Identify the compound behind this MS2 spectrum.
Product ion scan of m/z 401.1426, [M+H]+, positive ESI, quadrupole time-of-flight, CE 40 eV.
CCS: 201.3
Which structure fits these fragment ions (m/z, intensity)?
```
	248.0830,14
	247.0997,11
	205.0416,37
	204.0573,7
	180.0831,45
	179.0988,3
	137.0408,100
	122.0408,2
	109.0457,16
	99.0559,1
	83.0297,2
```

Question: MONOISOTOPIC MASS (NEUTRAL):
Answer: 400.1347
Question: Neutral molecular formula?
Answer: C20H18F2N4O3
Question: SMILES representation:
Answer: c1cc(F)ccc1-n1cc(O)c(C(=O)NCCNC(=O)c2ccc(C)c(F)c2)n1
